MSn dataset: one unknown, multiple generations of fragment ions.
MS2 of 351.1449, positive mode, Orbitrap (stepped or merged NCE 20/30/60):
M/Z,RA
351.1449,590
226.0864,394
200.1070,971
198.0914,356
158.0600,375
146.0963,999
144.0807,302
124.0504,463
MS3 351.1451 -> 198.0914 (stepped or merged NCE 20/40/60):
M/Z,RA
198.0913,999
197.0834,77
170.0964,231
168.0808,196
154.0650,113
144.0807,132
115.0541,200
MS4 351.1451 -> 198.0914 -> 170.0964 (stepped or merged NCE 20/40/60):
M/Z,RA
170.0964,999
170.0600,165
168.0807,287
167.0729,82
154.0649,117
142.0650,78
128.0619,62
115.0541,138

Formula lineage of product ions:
C19H19N4O3+ -(C6H7N3O2)-> C13H12NO+ -(CO)-> C12H12N+
Question: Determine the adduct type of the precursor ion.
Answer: [M+H]+
Question: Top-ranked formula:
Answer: C19H18N4O3
Question: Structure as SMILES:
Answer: C1(=O)CC(c2nc(-c3coc(C)n3)no2)CN1c1ccc2c(c1)CCC2
